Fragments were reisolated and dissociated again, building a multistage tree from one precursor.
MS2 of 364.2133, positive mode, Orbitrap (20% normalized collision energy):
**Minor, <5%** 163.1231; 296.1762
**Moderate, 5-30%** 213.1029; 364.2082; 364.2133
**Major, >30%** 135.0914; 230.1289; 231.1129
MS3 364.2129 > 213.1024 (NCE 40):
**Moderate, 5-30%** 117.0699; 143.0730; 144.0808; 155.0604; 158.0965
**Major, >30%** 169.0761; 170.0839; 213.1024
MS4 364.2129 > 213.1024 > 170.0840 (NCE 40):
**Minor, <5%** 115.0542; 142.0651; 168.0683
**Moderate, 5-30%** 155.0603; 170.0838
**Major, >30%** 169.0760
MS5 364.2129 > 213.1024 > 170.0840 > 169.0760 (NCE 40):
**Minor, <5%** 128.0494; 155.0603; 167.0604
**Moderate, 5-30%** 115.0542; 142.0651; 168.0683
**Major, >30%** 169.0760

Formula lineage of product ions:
C21H26N5O+ -(C8H13N3)-> C13H13N2O+ -(C2H3O)-> C11H10N2+ -(H)-> C11H9N2+
{"adduct": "[M+H]+", "formula": "C21H25N5O", "smiles": "c1(C2CCCCN2C(=O)c2cc(C)n(-c3cc(C)cc(C)c3)n2)cn[nH]c1", "name": "1-[1-(3,5-dimethylphenyl)-5-methyl-1H-pyrazole-3-carbonyl]-2-(1H-pyrazol-4-yl)piperidine"}
